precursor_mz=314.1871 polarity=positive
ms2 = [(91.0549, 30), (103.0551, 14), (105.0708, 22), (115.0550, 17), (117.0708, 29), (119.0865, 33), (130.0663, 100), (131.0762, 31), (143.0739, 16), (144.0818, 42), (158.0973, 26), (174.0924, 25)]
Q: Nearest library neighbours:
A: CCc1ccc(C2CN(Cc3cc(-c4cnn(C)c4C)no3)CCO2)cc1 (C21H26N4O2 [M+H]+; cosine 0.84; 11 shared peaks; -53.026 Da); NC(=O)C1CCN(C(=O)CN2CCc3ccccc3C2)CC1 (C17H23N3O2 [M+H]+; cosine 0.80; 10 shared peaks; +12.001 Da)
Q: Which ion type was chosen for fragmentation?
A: [M+H]+
Q: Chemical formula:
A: C18H23N3O2
Q: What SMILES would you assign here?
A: CCc1ccc(C2CN(Cc3noc(C4CC4)n3)CCO2)cc1
Q: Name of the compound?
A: 4-[(5-cyclopropyl-1,2,4-oxadiazol-3-yl)methyl]-2-(4-ethylphenyl)morpholine
Q: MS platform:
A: Bruker timsTOF Pro 2
Q: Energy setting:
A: 60 eV
Q: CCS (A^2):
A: 184.3
